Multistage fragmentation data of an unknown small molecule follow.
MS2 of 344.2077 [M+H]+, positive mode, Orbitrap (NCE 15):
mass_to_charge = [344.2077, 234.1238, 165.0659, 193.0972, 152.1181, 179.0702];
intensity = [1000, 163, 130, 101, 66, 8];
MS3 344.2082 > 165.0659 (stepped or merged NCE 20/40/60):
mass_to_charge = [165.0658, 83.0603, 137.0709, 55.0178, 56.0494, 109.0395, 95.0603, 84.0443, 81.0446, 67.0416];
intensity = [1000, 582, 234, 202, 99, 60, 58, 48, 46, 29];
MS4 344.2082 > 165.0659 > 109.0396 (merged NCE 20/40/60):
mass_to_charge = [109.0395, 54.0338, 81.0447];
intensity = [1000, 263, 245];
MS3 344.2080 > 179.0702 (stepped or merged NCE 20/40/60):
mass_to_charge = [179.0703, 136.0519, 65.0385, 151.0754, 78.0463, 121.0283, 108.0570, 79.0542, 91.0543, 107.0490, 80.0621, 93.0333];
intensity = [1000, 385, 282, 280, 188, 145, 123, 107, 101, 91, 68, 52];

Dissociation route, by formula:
C18H26N5O2+ -(C10H17N3)-> C8H9N2O2+ -(C3H4O)-> C5H5N2O+
C18H26N5O2+ -(C10H17N2)-> C8H9N3O2+
1. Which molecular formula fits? C18H25N5O2
2. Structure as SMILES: O=C(CCc1nc(C2CCCC2)no1)N1CCC(n2cccn2)CC1
